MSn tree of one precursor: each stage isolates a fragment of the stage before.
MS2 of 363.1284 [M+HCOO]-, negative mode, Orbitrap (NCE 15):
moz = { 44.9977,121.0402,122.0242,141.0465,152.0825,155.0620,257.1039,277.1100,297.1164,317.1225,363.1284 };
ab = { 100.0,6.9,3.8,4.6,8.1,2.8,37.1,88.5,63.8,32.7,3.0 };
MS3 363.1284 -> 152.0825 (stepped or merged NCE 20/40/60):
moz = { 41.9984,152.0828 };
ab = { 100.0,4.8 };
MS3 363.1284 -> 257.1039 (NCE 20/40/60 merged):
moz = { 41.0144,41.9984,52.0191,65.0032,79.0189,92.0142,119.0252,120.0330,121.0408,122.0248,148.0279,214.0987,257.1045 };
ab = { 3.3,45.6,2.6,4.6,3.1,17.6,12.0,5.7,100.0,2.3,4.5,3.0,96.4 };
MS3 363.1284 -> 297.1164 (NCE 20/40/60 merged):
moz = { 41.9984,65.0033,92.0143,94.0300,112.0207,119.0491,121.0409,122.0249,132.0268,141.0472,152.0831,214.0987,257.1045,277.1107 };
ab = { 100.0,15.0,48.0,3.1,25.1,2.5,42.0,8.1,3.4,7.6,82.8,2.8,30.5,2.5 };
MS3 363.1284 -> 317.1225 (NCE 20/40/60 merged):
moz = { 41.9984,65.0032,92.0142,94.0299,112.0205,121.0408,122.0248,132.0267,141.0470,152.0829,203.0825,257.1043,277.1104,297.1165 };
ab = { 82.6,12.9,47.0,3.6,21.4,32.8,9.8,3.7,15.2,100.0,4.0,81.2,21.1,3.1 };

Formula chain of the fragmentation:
C14H18F3N4O4- -(C7H8F3NO3)-> C7H10N3O-
C14H18F3N4O4- -(CH5F3O2)-> C13H13N4O2-
C14H18F3N4O4- -(CH3FO2)-> C13H15F2N4O2-
C14H18F3N4O4- -(CH2O2)-> C13H16F3N4O2-
formula: C13H17F3N4O2
smiles: CC(C(=O)N1CC(C(N)=O)C(C(F)(F)F)C1)c1cnn(C)c1
